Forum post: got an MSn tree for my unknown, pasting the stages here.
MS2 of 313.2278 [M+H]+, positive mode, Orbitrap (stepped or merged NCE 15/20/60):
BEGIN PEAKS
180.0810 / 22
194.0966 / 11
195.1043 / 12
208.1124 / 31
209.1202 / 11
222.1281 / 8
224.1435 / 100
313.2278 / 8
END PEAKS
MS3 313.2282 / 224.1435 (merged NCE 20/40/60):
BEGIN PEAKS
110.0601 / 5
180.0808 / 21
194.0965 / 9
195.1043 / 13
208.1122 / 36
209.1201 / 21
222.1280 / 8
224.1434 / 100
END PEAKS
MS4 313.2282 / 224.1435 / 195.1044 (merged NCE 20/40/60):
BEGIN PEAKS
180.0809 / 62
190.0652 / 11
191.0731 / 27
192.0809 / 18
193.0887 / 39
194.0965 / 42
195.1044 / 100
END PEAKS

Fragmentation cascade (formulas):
C20H29N2O+, minus C4H11NO gives C16H18N+, minus C2H5 gives C14H13N+
Provide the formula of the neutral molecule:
C20H28N2O
Resolved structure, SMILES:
CCc1cccc(CC)c1C(OCCN(C)C)c1ccncc1
